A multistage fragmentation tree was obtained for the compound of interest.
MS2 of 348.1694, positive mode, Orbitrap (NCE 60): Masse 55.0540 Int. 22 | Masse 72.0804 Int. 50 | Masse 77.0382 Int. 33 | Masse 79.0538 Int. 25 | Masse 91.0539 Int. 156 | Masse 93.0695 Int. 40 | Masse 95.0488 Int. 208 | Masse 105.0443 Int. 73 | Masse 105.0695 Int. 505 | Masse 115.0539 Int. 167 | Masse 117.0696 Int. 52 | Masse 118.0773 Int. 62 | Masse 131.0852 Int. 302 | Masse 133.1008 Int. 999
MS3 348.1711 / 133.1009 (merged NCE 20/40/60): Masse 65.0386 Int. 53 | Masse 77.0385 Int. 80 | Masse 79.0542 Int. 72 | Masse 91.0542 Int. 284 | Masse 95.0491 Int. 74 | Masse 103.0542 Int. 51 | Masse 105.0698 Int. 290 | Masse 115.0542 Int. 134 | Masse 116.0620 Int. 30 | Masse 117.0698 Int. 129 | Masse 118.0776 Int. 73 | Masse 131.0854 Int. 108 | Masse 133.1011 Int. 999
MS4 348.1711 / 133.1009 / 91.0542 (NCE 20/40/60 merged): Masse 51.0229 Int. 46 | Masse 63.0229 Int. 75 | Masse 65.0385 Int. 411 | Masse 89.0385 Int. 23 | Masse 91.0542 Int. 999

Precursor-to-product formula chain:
C21H22N3O2+, minus C11H9N3O2 gives C10H13+, minus C3H6 gives C7H7+
Which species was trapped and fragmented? [M+H]+
Write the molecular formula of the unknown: C21H21N3O2
Give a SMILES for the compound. Cc1cc(C)cc(C(C)NC(=O)c2ccc(=O)n(-c3ccccc3)n2)c1
